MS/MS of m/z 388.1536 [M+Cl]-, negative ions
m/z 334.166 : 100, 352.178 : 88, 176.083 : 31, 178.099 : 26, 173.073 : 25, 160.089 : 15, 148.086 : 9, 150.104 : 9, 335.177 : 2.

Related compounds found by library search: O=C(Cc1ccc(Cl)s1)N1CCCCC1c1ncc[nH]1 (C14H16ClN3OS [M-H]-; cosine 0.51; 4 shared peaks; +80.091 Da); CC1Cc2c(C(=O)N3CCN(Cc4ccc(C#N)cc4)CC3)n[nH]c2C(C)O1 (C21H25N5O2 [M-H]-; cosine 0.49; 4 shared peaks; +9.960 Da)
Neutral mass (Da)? 353.1852
Possible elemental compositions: C18H27NO6 (+1.0 ppm), C19H23N5O2 (-2.8 ppm), C13H25F2N5O4 (-9.2 ppm); 33 CHNOPSFCl formulas within 10 ppm
Which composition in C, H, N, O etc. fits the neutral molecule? C19H23N5O2
Identify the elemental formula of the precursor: C19H23ClN5O2-
For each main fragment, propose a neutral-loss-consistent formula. 352.178 C19H22N5O2-; 334.166 C19H20N5O-; 176.083 C9H10N3O-
Give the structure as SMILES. Cc1nnc(C2CC(O)C(CNC(=O)c3ccc4ccn(C)c4c3)C2)[nH]1
Instrument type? Bruker timsTOF Pro 2
CE: 40 eV
Collision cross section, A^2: 193.7
